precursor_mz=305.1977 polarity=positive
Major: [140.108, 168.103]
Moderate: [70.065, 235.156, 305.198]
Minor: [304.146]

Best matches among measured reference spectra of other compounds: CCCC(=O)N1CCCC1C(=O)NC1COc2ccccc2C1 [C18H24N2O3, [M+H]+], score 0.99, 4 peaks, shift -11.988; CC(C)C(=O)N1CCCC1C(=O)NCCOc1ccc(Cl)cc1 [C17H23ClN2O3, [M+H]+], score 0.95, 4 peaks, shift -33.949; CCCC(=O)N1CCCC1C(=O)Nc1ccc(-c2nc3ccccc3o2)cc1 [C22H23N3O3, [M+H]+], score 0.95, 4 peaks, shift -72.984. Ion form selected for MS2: [M+H]+. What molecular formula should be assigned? C16H24N4O2. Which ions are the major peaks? 168.103 C9H14NO2+; 140.108 C8H14NO+; 70.065 C4H8N+. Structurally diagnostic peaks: 70.065 = pyrrolinium (proline/pyrrolidine immonium). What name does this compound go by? 1-(2-methylpropanoyl)-N-{4H,5H,6H,7H-pyrazolo[1,5-a]pyridin-3-yl}pyrrolidine-2-carboxamide. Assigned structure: c1(NC(=O)C2CCCN2C(=O)C(C)C)cnn2c1CCCC2. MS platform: Bruker timsTOF Pro 2. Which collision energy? 20 eV. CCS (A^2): 177.0.
